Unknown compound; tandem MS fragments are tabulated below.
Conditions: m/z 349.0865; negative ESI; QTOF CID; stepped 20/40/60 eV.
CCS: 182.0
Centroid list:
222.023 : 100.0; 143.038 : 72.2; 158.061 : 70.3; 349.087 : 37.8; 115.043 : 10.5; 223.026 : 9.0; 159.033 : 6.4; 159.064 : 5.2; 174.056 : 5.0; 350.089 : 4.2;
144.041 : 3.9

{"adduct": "[M-H]-", "neutral_mass": "350.0936", "precursor_ion": "C16H17N2O5S-", "fragments": "222.023 C10H8NO3S-; 158.061 C10H8NO-; 115.043 C8H5N-", "formula": "C16H18N2O5S", "rdbe": "9", "groups": "carboxylic acid, methoxy, sulfonamide, benzene ring, pyridine, piperidine", "smiles": "C1CCCN(S(=O)(=O)c2ccc(OC)c3cccnc23)C1C(=O)O"}
